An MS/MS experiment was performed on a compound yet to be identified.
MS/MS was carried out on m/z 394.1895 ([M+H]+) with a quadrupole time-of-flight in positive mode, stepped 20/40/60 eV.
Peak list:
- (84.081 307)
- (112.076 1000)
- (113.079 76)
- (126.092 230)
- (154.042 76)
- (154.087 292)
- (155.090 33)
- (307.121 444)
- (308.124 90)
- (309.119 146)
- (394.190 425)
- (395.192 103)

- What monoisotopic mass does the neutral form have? 393.1819
- Assigned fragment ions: 307.121 C16H20ClN2O2+, 112.076 C6H10NO+, 84.081 C5H10N+
- Observed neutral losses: C4H9NO (morpholine) to 307.121
- Which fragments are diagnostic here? 84.081 = tetrahydropyridinium (piperidine type)
- Determine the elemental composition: C20H28ClN3O3
- Index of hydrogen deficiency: 8
- Canonical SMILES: CC(=O)N1CCCC(C(=O)NCC(c2ccccc2Cl)N2CCOCC2)C1
- What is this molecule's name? 1-acetyl-N-[2-(2-chlorophenyl)-2-(morpholin-4-yl)ethyl]piperidine-3-carboxamide
